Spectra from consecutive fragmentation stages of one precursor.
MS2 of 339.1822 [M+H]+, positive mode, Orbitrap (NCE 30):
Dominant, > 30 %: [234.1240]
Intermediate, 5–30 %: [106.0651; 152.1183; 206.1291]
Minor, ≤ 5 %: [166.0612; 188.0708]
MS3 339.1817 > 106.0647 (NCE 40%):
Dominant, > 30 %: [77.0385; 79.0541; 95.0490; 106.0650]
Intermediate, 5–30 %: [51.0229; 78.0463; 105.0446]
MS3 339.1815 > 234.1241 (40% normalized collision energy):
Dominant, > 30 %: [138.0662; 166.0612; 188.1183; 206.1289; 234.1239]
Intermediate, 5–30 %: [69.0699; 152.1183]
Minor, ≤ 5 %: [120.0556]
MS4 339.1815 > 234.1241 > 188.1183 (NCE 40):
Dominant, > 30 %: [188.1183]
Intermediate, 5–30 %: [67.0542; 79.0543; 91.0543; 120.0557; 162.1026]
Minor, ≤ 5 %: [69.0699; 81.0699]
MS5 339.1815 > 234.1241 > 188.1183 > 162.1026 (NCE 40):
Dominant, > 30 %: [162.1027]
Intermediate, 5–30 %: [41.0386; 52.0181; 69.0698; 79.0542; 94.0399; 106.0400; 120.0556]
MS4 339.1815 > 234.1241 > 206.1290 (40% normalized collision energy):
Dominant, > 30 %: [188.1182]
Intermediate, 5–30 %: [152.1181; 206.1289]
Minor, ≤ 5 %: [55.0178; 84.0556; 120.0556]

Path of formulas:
C19H23N4O2+ -(C12H15N3O2)-> C7H8N+
C19H23N4O2+ -(C7H7N)-> C12H16N3O2+ -(CH2O2)-> C11H14N3+ -(C2H2)-> C9H12N3+
C19H23N4O2+ -(C7H7N)-> C12H16N3O2+ -(CO)-> C11H16N3O+
FORMULA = C19H22N4O2
SMILES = O=C(Nc1cc(C2CCCC2)[nH]n1)C1CC(=O)N(c2ccccc2)C1
